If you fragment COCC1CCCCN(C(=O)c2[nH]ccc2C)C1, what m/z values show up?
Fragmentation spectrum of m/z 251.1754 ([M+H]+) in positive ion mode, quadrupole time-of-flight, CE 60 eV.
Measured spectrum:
67.0546 | 0.08
70.0650 | 0.07
77.0389 | 0.07
78.0333 | 0.13
80.0493 | 0.74
84.0809 | 0.14
91.0544 | 0.04
93.0704 | 0.06
95.0857 | 0.11
108.0444 | 1.00
110.0957 | 0.04
112.1125 | 0.37
